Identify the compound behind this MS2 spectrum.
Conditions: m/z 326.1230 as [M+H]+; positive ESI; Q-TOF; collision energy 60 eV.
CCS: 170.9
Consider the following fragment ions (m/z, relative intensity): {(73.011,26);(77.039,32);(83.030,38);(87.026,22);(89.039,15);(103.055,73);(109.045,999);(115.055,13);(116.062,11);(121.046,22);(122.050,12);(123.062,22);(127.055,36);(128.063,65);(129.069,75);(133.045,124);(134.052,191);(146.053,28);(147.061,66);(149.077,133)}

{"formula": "C16H20FNO3S", "rdbe": "7", "smiles": "CC1(c2cccc(F)c2)CC1NC(=O)C1(C)CCCS1(=O)=O", "name": "N-[2-(3-fluorophenyl)-2-methylcyclopropyl]-2-methyl-1,1-dioxo-1lambda6-thiolane-2-carboxamide"}
